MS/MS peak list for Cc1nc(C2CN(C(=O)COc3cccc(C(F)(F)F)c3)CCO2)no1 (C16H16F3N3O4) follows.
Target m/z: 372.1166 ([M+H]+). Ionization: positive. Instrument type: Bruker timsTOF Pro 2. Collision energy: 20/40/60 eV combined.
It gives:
# above 30% of base peak
127.0362; 145.0267; 175.0373; 288.0843; 330.1064; 372.1171
# 5-30%
86.0600; 98.0602; 99.0677; 113.0713; 127.0635; 128.0822; 140.0822; 147.0421; 173.0323; 182.0929; 260.0896; 302.1101
